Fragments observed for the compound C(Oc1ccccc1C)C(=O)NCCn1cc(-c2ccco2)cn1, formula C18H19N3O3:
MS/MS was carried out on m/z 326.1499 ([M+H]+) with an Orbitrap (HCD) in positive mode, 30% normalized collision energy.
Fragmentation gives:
<5%: [44.0493 [C2H6N+]	86.0596 [C4H8NO+]	174.0913 [C11H12NO+]	326.1507 [C18H20N3O3+]]
5-30%: [85.0518 [C4H7NO+]	121.0644 [C8H9O+]]
>30%: [192.1018 [C11H14NO2+]]
